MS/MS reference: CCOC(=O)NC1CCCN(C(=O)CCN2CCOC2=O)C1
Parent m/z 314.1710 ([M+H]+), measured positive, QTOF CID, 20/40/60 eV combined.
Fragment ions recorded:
84.0808:9 88.0393:4 100.0396:99 127.0866:6 142.0503:93 181.0972:4 268.1296:100 314.1712:9
